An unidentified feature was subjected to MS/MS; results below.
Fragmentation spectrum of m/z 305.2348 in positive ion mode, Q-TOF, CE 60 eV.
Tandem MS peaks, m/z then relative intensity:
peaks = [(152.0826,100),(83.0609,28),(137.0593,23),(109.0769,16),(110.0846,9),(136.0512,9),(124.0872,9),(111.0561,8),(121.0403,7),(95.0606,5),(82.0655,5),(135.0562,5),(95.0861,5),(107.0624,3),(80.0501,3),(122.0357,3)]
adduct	[M+H]+
formula	C17H28N4O
smiles	Cc1nn(C)c(C)c1NC(=O)N1CCCC1C1CCCCC1
